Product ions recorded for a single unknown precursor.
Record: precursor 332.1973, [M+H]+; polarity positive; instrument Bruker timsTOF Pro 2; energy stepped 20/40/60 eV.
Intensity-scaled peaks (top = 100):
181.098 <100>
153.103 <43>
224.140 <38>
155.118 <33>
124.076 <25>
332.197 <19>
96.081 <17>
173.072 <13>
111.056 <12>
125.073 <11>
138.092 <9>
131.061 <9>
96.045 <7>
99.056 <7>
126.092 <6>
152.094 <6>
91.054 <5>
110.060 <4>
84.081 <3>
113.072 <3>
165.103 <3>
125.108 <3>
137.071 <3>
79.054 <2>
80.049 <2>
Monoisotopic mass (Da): 331.1896. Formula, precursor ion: C18H26N3O3+. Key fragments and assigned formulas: 224.140 C11H18N3O2+; 181.098 C9H13N2O2+; 173.072 C10H9N2O+; 155.118 C8H15N2O+; 153.103 C8H13N2O+; 124.076 C7H10NO+; 111.056 C5H7N2O+; 96.081 C6H10N+. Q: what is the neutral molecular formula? C18H25N3O3. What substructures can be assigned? lactam, urea, benzene ring, piperidine. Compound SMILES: Cc1cccc(OCCNC(=O)N2CCCC3C(=O)N(C)CC32)c1.
